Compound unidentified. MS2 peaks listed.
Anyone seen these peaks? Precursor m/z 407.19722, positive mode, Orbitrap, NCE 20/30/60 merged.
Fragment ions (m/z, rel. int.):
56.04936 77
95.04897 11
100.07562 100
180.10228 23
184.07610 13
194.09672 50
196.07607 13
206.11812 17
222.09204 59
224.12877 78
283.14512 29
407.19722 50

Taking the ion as [M+H]+, the neutral mass is 407.19722 - 1.0073 = 406.1899 Da.
53 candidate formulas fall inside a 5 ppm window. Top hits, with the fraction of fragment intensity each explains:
C17H26N8O2S 0.0 ppm, 100%
C11H25F3N8O5 -0.1 ppm, 93%
C24H26N2O4 +1.7 ppm, 100%
C10H29ClFN10O2P +3.5 ppm, 93%
Rather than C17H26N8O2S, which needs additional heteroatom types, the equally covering C24H26N2O4 is selected (+1.7 ppm, RDBE 13).
Diagnostic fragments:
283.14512 C17H19N2O2+, loss of C7H8O2
224.12877 C12H18NO3+, loss of C12H9NO
222.09204 C15H12NO+, loss of C9H15NO3
194.09672 C14H12N+, loss of C10H15NO4
180.10228 C10H14NO2+, loss of C14H13NO2
100.07562 C5H10NO+, loss of C19H17NO3
56.04936 C3H6N+, loss of C21H21NO4
Fragmentation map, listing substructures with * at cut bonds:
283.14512 *CCNCC(O)COc1cccc2[nH]c3ccccc3c12
224.12877 *CC(O)CNCCOc1ccccc1OC
222.09204 *CC(*)COc1cccc2[nH]c3ccccc3c12
180.10228 *CNCCOc1ccccc1OC
Assigned: carvedilol / C24H26N2O4 / COc1ccccc1OCCNCC(O)COc1cccc2[nH]c3ccccc3c12
